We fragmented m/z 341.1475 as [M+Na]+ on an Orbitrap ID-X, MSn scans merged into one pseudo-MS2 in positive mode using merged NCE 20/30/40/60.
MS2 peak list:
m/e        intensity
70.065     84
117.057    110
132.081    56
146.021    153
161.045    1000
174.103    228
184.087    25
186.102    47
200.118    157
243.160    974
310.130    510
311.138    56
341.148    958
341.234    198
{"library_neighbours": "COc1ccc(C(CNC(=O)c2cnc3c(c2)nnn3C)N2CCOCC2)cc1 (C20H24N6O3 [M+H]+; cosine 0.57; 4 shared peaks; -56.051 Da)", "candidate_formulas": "C9H24ClFN6O3 (+0.1 ppm), C17H22N2O4 (+1.0 ppm), C10H19F5N6 (-2.7 ppm), C11H23N6O3P (+4.3 ppm); 17 CHNOPSFCl formulas within 5 ppm", "formula": "C17H22N2O4", "class": "Aminophenyl ethers", "smiles": "c1(OCCCOc2ccc(N)cc2OC)ccc(N)cc1OC", "name": "4-[3-(4-amino-2-methoxyphenoxy)propoxy]-3-methoxyaniline"}
